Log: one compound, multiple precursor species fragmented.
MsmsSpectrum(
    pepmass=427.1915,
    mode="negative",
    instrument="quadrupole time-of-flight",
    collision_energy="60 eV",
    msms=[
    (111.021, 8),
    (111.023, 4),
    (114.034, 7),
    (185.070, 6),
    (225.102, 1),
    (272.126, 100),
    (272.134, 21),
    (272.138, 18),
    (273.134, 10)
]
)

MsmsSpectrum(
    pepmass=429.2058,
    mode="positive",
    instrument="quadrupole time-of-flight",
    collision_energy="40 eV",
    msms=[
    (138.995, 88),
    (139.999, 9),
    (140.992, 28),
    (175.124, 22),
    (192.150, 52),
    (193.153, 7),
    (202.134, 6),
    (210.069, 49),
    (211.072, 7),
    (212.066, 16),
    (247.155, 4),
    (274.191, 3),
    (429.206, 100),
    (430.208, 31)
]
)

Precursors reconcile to 428.1988 from 427.1915 as [M-H]-, 428.1985 from 429.2058 as [M+H]+.
formula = C23H29ClN4O2
fragments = from the [M-H]- precursor, 272.138 C15H18N3O2-; 272.126 C14H16N4O2-; 185.070 C11H9N2O-; 114.034 C8H4N-
smiles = n1ccc(N2CCC(CNC(=O)C(NC(=O)c3ccccc3Cl)C(C)C)CC2)cc1
